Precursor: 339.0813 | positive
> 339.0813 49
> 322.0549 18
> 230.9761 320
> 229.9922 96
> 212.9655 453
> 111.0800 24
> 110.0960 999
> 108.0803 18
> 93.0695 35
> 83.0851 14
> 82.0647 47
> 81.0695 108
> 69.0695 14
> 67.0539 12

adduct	[M+H]+
neutral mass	338.0742
formula	C14H19BrN4O
fragments	229.9922 C7H9BrN3O+; 212.9655 C7H6BrN2O+; 110.0960 C7H12N+; 93.0695 C7H9+; 82.0647 C5H8N+; 81.0695 C6H9+
smiles	O=C(NC12CCCC1NCC2)c1nn2c(c1Br)CCC2
instrument	Orbitrap ID-X
collision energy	45% (normalized)
